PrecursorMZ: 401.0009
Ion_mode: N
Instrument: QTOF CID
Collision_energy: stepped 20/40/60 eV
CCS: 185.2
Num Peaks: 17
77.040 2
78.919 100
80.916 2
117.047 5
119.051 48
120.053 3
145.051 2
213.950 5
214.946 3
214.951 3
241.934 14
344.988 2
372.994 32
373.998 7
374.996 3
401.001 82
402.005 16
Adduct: [M-H]-
Formula: C15H11BrN6O3
Name: N-(2-bromo-4-nitrophenyl)-2-(5-phenyl-2H-1,2,3,4-tetrazol-2-yl)acetamide
Smiles: O=C(Cn1nnc(-c2ccccc2)n1)Nc1ccc([N+](=O)[O-])cc1Br
